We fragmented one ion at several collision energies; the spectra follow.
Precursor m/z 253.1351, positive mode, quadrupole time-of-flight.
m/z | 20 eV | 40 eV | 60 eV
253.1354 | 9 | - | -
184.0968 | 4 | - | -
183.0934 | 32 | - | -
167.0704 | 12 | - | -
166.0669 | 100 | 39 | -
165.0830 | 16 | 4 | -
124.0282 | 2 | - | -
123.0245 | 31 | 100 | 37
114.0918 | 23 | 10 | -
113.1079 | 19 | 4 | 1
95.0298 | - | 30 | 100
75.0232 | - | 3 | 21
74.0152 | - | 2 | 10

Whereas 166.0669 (C9H9FNO+) is the most intense fragment under gentle conditions, 95.0298 (C6H4F+) prevails under harsh ones.
{"adduct": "[M+H]+", "formula": "C13H17FN2O2", "smiles": "CC(C)C(=O)NCCNC(=O)c1ccc(F)cc1", "name": "N-{2-[(4-fluorophenyl)formamido]ethyl}-2-methylpropanamide"}
